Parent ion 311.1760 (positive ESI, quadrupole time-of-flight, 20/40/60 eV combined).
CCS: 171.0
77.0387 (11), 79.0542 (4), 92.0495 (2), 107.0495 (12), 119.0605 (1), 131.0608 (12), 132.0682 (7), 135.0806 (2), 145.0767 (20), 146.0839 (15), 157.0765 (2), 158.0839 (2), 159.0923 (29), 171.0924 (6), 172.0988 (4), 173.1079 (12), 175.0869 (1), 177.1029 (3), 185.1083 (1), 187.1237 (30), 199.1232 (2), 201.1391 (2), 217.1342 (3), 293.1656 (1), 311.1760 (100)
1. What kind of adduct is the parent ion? [M+H]+
2. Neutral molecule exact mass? 310.1681
3. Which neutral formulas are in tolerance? C11H24ClFN6O (+1.0 ppm), C13H28Cl2N4 (-1.2 ppm), C19H22N2O2 (+1.9 ppm), C11H26N4O4S (+4.0 ppm), C11H27ClN6S (-6.2 ppm); 26 CHNOPSFCl formulas within 10 ppm
4. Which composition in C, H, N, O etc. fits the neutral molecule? C19H22N2O2
5. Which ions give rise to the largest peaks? 187.1237 C12H15N2+; 159.0923 C10H11N2+; 145.0767 C9H9N2+
6. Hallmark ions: 77.0387 = phenyl
7. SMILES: OCCCc1nc2ccccc2n1CCCOc1ccccc1
8. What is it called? 3-[1-(3-phenoxypropyl)-1H-1,3-benzodiazol-2-yl]propan-1-ol
